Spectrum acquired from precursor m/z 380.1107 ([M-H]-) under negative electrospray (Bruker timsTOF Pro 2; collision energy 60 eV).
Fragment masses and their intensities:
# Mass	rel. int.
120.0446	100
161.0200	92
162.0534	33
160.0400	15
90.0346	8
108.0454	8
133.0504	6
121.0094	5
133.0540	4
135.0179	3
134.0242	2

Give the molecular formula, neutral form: C19H18F3NO4
Connectivity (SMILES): c12ccc(OCC(O)COc3ccccc3C(F)(F)F)cc1NC(=O)CC2
